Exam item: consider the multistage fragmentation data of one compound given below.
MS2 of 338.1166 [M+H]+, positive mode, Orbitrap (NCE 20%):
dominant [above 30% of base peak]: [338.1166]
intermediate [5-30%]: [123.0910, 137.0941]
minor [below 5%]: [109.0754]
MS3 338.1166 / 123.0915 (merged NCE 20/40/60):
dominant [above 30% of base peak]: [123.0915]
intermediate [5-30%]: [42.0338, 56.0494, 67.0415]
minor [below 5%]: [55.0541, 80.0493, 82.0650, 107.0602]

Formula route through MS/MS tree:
C15H20N3O4S+, minus C8H9NO4S gives C7H11N2+
formula: C15H19N3O4S
smiles: COC(=O)c1ccc(S(=O)(=O)NCCc2cc(C)n(C)n2)cc1
